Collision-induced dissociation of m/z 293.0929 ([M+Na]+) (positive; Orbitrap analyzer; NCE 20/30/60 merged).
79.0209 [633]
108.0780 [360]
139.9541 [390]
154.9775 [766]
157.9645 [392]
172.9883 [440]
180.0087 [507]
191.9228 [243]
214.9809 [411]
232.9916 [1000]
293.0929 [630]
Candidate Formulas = C10H20F2N2S2 (+0.3 ppm), C12H18N2O3S (-0.5 ppm), C11H20ClFO4 (+1.0 ppm); 13 CHNOPSFCl formulas within 5 ppm
Formula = C12H18N2O3S
Smiles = Cc1nc(C)c(C(=O)NC(C)(C(=O)O)C(C)C)s1
Name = 2-[(2,4-dimethyl-1,3-thiazol-5-yl)formamido]-2,3-dimethylbutanoic acid
